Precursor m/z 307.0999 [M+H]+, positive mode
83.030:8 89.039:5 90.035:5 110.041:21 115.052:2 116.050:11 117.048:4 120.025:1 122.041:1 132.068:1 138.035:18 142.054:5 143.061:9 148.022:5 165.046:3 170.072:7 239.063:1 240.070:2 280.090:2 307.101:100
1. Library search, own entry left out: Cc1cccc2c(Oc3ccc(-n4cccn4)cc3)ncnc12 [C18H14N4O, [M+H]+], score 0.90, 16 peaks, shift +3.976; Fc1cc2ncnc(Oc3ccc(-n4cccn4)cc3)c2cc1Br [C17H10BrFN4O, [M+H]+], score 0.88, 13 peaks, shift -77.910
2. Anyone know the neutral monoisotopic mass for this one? 306.0917
3. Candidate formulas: C17H11FN4O (+3.1 ppm), C17H19FS2 (+4.6 ppm), C13H17ClF2N2O2 (-6.7 ppm), C14H17F3O2S (+8.1 ppm), C9H18F3N2O4P (-9.8 ppm); 54 CHNOPSFCl formulas within 10 ppm
4. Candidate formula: C17H11FN4O
5. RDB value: 14
6. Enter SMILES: c1ccnn1-c1ccc(Oc2ncnc3ccc(F)cc23)cc1
7. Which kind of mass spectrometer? Bruker timsTOF Pro 2
8. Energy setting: stepped 20/40/60 eV
9. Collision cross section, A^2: 175.1
